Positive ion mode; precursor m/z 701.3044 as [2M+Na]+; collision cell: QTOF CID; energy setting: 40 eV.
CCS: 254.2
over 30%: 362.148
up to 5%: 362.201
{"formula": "C19H21N3O3", "fragments": "362.148 C19H21N3NaO3+"}
